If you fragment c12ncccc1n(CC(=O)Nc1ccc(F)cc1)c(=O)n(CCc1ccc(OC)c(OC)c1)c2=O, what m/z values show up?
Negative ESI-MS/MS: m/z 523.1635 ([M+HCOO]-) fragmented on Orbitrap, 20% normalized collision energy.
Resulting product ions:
m/e int assignment
326.1133 3 C17H16N3O4-
340.1295 25 C18H18N3O4-
366.1088 21 C19H16N3O5-
477.1579 100 C25H22FN4O5-
